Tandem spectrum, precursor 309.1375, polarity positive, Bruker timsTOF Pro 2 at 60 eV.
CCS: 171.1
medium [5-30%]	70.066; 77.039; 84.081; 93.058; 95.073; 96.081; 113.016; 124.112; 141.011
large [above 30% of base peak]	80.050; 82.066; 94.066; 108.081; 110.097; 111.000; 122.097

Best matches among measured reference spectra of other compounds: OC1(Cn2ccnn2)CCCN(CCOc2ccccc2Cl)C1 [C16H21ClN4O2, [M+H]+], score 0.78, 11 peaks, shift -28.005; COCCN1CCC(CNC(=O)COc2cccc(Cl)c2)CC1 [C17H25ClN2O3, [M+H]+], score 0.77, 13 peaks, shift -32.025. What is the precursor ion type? [M+H]+. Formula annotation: C16H21ClN2O2. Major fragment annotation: 111.000 C6H4Cl+, 110.097 C7H12N+, 82.066 C5H8N+. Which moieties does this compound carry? amide, tertiary amine, benzene ring, pyrrolidine, aryl chloride. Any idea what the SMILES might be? O=C(COc1ccc(Cl)cc1)NCC1CCN(C2CC2)C1.
